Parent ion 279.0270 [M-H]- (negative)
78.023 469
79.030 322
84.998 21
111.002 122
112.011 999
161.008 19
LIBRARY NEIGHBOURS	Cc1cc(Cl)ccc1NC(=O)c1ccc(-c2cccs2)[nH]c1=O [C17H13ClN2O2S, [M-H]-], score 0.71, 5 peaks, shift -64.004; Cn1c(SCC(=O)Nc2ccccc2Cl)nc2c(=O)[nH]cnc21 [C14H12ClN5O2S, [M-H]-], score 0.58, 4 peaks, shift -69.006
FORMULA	C12H12N2O2S2
PRECURSOR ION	C12H11N2O2S2-
SMILES	Cc1cnc(NC(=O)c2ccc(S(C)=O)cc2)s1
INSTRUMENT	Bruker timsTOF Pro 2
COLLISION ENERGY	60 eV
CCS	165.9
